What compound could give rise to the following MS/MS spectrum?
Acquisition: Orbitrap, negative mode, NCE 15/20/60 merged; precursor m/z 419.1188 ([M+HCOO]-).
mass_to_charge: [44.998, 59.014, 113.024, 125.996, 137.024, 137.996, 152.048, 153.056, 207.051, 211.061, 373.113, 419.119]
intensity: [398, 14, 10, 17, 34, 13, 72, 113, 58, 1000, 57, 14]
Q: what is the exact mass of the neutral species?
374.1213
Elemental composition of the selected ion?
C17H23O12-
Which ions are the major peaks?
373.113 C16H21O10-; 211.061 C10H11O5-; 207.051 C7H11O7-; 153.056 C8H9O3-; 152.048 C8H8O3-; 44.998 CHO2-
How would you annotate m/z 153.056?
C8H9O3-
Which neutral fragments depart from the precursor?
CH2O2 (formic acid from the adduct) to 373.113
Which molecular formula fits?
C16H22O10
DBE:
6
What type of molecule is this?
Phenylpropanoids and polyketides > Tannins > Hydrolyzable tannins
List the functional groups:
ester, alcohol, methoxy, glycoside, benzene ring
What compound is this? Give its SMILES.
COc1cc(C(=O)OC2OC(CO)C(O)C(O)C2O)cc(OC)c1OC
Compound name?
C16H22O10
